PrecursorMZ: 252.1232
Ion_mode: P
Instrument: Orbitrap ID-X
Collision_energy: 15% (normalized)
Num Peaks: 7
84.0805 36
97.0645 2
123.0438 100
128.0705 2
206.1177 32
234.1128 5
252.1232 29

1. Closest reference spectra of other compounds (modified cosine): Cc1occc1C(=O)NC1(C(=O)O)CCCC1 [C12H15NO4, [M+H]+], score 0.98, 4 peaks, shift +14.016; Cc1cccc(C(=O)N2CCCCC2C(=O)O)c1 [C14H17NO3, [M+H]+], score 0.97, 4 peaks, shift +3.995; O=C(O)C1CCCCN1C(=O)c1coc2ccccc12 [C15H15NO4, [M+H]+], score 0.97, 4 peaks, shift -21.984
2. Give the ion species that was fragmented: [M+H]+
3. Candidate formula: C13H17NO4
4. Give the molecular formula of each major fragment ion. 234.1128 C13H16NO3+; 206.1177 C12H16NO2+; 123.0438 C7H7O2+; 84.0805 C5H10N+
5. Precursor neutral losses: H2O (water) to 234.1128, CH2O2 (formic acid (or H2O + CO)) to 206.1177
6. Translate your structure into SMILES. Cc1cc(C)c(C(=O)N2CCCCC2C(=O)O)o1
